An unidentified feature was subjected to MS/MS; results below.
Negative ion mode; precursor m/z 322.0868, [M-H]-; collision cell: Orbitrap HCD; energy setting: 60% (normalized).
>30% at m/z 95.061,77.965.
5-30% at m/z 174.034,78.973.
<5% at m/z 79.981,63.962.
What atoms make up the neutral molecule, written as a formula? C14H17N3O4S. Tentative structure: Cc1c(S(=O)(=O)NCC(C(=O)O)c2ccccc2)cnn1C.
